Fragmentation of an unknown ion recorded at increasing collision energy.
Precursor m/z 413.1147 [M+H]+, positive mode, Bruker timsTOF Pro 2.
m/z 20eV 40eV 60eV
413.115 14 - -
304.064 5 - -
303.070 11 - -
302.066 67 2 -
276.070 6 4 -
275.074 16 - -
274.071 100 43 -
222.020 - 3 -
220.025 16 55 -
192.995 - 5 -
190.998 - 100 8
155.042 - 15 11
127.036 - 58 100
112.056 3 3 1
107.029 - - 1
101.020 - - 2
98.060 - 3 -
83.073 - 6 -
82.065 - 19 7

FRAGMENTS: 302.066 C13H14F2NO3S+; 82.065 C5H8N+
FORMULA: C19H19F3N2O3S
SMILES: O=C(Nc1ccc(F)cc1)C1CCN(S(=O)(=O)c2ccc(C(F)F)cc2)CC1
